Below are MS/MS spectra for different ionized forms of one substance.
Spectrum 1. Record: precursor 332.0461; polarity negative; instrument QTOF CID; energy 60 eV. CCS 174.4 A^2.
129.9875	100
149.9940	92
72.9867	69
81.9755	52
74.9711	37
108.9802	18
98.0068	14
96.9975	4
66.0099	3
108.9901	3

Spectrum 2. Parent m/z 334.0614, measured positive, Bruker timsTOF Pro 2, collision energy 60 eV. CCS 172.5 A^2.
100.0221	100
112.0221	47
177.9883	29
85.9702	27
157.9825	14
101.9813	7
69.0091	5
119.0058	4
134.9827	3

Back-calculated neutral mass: 333.0534 from 332.0461 as [M-H]-, 333.0541 from 334.0614 as [M+H]+.
1. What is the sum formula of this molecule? C11H13F2N5OS2
2. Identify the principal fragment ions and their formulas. from the [M-H]- precursor, 149.9940 C3H2F2N3S-, 129.9875 C3HFN3S-, 98.0068 C4H4NS-, 81.9755 C3NS-
3. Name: 1-[5-(difluoromethyl)-1,3,4-thiadiazol-2-yl]-3-ethyl-3-[2-(1,3-thiazol-2-yl)ethyl]urea
4. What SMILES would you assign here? CCN(CCc1nccs1)C(=O)Nc1nnc(C(F)F)s1
